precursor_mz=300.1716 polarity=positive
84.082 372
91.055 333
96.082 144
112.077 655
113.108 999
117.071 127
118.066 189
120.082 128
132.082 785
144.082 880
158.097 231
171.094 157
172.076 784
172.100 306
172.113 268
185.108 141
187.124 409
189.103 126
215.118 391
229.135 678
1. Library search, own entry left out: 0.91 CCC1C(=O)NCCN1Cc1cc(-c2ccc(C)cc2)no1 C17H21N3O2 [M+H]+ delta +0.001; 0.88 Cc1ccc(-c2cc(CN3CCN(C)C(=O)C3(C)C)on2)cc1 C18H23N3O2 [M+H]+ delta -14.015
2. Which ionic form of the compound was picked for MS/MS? [M+H]+
3. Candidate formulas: C10H21N9S (+0.9 ppm), C17H21N3O2 (+3.2 ppm), C9H26ClN7S (-5.2 ppm), C12H21F4N3O (+7.5 ppm); 22 CHNOPSFCl formulas within 10 ppm
4. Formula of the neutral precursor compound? C17H21N3O2
5. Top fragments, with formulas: 229.135 C14H17N2O+, 172.076 C11H10NO+, 144.082 C10H10N+, 132.082 C9H10N+, 113.108 C6H13N2+
6. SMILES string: Cc1ccc(-c2cc(CN3CCNC(=O)C3(C)C)on2)cc1
7. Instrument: Bruker timsTOF Pro 2
8. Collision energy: 40 eV
9. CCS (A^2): 179.8
